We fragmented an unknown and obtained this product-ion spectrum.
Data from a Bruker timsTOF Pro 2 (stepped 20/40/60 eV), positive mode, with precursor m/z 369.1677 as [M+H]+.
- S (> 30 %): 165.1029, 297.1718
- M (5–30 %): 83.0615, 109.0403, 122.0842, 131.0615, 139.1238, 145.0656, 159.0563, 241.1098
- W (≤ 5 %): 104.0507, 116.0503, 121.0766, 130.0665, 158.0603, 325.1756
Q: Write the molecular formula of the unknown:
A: C18H20N6O3
Q: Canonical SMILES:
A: Cn1nc(C(C)(C)C)cc1C(=O)Nc1cccc(-n2cc(C(=O)O)nn2)c1
